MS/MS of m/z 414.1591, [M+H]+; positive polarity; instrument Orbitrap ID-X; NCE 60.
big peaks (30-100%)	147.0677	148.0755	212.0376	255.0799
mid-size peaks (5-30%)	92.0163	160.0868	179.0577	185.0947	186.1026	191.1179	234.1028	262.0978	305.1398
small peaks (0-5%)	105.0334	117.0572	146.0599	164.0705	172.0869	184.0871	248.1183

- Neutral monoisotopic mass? 413.1522
- Ion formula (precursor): C20H24N5O3S+
- Annotate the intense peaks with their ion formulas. 305.1398 C18H17N4O+, 255.0799 C11H15N2O3S+, 212.0376 C9H10NO3S+, 186.1026 C11H12N3+, 160.0868 C9H10N3+, 148.0755 C9H10NO+, 147.0677 C9H9NO+, 92.0163 C2H6NOS+
- Formula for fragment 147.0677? C9H9NO+
- Assign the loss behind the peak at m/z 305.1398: C2H7NO2S
- Any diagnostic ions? 105.0334 = benzoyl
- Formula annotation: C20H23N5O3S
- How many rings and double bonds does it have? 12
- Substructure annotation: amide; sulfonamide; benzene ring; pyridine; pyrazole
- Connectivity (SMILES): Cc1cc(-c2cccnc2)nn1CCNC(=O)c1ccc(S(=O)(=O)N(C)C)cc1
